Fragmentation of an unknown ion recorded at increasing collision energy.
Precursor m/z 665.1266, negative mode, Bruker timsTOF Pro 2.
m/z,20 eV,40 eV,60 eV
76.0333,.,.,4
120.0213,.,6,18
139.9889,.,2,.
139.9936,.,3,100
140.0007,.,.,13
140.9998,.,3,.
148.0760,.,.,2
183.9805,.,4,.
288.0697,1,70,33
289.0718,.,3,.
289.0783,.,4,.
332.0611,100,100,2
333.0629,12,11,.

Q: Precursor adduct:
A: [2M-H]-
Q: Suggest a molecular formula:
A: C16H15NO5S
Q: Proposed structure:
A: COc1ccc2c(c1)CCN2S(=O)(=O)c1ccc(C(=O)O)cc1
